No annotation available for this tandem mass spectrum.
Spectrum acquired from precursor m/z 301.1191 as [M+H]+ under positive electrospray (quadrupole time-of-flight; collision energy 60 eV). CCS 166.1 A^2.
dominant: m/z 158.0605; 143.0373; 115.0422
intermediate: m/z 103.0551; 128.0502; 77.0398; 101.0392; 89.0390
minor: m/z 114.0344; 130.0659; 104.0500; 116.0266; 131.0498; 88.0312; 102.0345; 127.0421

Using [M+H]+, the arithmetic 301.1191 - 1.0073 gives 300.1118 Da for M.
Candidates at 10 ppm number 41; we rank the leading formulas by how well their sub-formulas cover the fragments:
C14H13FN6O -5.5 ppm, 100%
C9H13FN8O3 +7.9 ppm, 100%
C11H14F2N6O2 -9.4 ppm, 100%
C16H16N2O4 +2.7 ppm, 97%
Result: C16H16N2O4 (+2.7 ppm, RDBE 10). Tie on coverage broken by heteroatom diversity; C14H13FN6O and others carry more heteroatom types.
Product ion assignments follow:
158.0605 C10H8NO+, loss of C6H9NO3
143.0373 C9H5NO+, loss of C7H12NO3
130.0659 C9H8N+, loss of C7H9NO4
128.0502 C9H6N+, loss of C7H11NO4
115.0422 C8H5N+, loss of C8H12NO4
114.0344 C8H4N+, loss of C8H13NO4
77.0398 C6H5+, loss of C10H12N2O4; phenyl
Cleavage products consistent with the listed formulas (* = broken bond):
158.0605 *c1ccc2cc(OC)ccc2n1
143.0373 *Oc1ccc2nc(*)ccc2c1
130.0659 *c1ccc2nc(*)ccc2c1
128.0502 *c1ccc2nc(*)ccc2c1
Hence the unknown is COc1ccc2nc(C(=O)N(CC(=O)O)C3CC3)ccc2c1, corresponding to C16H16N2O4.
